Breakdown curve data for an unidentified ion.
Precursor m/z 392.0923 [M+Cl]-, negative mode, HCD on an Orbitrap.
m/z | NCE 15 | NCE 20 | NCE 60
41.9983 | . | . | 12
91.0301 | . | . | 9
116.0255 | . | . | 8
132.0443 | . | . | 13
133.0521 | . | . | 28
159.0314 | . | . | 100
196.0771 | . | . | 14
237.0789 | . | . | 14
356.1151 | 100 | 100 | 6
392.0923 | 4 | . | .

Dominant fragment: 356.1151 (C20H14N5O2-) at low energy, 159.0314 (C7H3N4O-) at high energy.
fragments: 356.1151 C20H14N5O2-, 237.0789 C13H9N4O-, 196.0771 C13H10NO-, 159.0314 C7H3N4O-, 133.0521 C6H5N4-, 132.0443 C6H4N4-, 41.9983 CNO-
formula: C20H15N5O2
smiles: c1(C(=O)Nc2ccccc2)cccc(C(=O)Nc2ccc3nncn3c2)c1
